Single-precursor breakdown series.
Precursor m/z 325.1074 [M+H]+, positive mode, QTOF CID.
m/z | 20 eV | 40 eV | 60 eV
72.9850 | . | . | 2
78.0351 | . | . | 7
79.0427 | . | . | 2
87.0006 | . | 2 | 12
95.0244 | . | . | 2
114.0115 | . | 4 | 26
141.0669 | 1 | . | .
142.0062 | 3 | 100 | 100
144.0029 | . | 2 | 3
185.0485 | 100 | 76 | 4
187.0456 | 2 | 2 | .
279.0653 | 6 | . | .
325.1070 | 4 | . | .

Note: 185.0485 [C8H10ClN2O+] is the top peak at low CE, replaced by 142.0062 [C6H5ClNO+] once the energy is high.
Q: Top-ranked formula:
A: C14H17ClN4O3
Q: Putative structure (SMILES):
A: n1(C)cc(Cl)cc1C(=O)NCCn1cnc(C(=O)OCC)c1
Q: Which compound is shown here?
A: ethyl 1-{2-[(4-chloro-1-methyl-1H-pyrrol-2-yl)formamido]ethyl}-1H-imidazole-4-carboxylate
